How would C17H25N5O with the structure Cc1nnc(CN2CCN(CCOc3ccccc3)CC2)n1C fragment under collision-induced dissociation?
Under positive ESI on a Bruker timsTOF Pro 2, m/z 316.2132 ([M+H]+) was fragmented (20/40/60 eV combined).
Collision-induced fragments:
316.214: 0.30; 219.151: 1.00; 204.127: 0.02; 176.108: 0.03; 126.116: 0.07; 111.092: 0.02; 101.108: 0.03; 98.084: 0.13; 82.066: 0.02; 70.066: 0.02
CCS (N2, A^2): 176.1
